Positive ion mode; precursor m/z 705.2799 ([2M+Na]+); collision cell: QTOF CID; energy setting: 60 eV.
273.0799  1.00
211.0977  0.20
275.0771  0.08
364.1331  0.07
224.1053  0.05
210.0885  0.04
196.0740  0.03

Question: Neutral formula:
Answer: C20H23NO2S
Question: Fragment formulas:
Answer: 224.1053 C13H15NNaO+, 210.0885 C12H13NNaO+, 196.0740 C11H11NNaO+
Question: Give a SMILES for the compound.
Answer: O=C(NCCS(=O)Cc1ccccc1)C1(c2ccccc2)CCC1
